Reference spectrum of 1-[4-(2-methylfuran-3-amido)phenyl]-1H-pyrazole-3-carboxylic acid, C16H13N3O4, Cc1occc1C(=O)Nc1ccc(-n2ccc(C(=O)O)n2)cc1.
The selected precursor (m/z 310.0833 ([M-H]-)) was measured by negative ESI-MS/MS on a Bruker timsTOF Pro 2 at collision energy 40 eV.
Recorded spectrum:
mz	relative abundance	ion
141.0477	4	C9H5N2-
157.0652	100
158.0735	44	C9H8N3-
184.0509	6	C10H6N3O-
CCS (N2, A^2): 190.4
